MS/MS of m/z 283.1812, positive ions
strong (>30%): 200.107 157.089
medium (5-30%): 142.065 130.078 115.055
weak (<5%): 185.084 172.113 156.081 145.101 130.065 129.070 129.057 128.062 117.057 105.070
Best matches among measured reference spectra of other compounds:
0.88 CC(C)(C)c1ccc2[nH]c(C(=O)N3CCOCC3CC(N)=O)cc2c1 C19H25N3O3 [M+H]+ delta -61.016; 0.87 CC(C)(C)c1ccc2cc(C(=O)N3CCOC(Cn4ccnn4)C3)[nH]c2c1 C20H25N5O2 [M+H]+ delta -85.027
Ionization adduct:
[M+H-H2O]+
Determine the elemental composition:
C18H24N2O2
Fragmentation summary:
200.107 C13H14NO+; 157.089 C11H11N+; 156.081 C11H10N+
Structure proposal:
CC(O)C1(NC(=O)c2cc3cc(C(C)(C)C)ccc3[nH]2)CC1
Instrument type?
Bruker timsTOF Pro 2
CE:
20/40/60 eV combined
Collision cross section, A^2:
184.6
